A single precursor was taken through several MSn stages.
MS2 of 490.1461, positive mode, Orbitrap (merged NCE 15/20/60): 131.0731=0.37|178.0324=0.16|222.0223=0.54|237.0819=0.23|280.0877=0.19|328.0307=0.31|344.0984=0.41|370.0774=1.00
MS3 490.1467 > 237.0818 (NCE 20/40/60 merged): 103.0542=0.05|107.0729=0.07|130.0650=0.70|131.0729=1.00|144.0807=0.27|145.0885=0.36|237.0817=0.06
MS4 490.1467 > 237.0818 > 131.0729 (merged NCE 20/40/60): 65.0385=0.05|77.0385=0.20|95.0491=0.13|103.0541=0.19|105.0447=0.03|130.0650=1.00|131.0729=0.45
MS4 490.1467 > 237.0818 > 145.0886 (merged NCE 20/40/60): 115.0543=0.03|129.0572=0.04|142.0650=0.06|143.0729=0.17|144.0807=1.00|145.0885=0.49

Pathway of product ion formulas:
C23H28N3O5S2+ -(C11H13N2O3S)-> C12H15NO2S+
Q: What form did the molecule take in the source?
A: [M+H]+
Q: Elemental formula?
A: C23H27N3O5S2
Q: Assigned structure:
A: CCCS(=O)(=O)c1c(S(=O)(=O)CCC)c2c(C)cccn2c1C(=O)NN=Cc1ccccc1
